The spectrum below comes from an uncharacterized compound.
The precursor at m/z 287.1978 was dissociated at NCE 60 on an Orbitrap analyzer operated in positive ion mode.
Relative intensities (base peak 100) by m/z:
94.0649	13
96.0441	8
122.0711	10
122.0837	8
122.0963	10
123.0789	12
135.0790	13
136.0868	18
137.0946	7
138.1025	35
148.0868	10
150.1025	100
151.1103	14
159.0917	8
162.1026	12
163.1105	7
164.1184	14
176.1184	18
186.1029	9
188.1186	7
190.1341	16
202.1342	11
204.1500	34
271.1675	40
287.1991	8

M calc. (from [M+H]+): 287.1978 - 1.0073 = 286.1905 Da
For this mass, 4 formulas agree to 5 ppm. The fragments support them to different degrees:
C15H22N6 -0.2 ppm, 98%
C17H25F3 -1.1 ppm, 9%
C12H23FN6O -4.2 ppm, 71%
C14H26N2O4 +4.4 ppm, 9%
Note: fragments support C15H22N6 best. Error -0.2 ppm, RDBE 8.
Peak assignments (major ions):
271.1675 C14H19N6+, loss of CH4
204.1500 C12H18N3+, loss of C3H5N3
190.1341 C11H16N3+, loss of C4H7N3
176.1184 C10H14N3+, loss of C5H9N3
150.1025 C8H12N3+, loss of C7H11N3
138.1025 C7H12N3+, loss of C8H11N3
136.0868 C7H10N3+, loss of C8H13N3
Fragments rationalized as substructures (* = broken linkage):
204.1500 *C1CCCN(c2cc(C(C)C)ncn2)C1
These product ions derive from CC(C)c1cc(N2CCCC(c3n[nH]c(C)n3)C2)ncn1, molecular formula C15H22N6.
